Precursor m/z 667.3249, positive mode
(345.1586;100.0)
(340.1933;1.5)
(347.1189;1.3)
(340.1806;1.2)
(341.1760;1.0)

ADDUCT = [2M+Na]+
FORMULA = C20H22N2O2
PRECURSOR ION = C40H44N4NaO4+
INSTRUMENT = Bruker timsTOF Pro 2
COLLISION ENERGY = 20 eV
CCS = 253.3
